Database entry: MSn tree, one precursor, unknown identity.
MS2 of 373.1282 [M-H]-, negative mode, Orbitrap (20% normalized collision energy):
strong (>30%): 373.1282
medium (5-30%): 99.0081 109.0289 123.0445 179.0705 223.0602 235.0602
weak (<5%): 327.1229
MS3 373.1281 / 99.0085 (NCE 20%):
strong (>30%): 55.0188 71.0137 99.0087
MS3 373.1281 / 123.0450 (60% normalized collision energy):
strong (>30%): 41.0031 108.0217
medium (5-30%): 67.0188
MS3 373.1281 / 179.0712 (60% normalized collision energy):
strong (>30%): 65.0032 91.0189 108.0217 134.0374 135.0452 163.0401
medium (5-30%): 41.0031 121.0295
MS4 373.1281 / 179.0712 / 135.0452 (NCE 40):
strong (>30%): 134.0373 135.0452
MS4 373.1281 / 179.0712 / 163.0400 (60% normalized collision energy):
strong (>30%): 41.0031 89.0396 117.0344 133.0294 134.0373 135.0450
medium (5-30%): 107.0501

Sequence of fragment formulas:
C20H21O7-, minus C16H18O4 gives C4H3O3-
C20H21O7-, minus C13H14O5 gives C7H7O2-
C20H21O7-, minus C10H10O4 gives C10H11O3-, minus C2H4O gives C8H7O2-
C20H21O7-, minus C10H10O4 gives C10H11O3-, minus CH4 gives C9H7O3-
Formula	C20H22O7
Class	Furanoid lignans / Tetrahydrofuran lignans
Smiles	O=C1OCC(Cc2ccc(O)c(OC)c2)C1(O)Cc1ccc(O)c(OC)c1
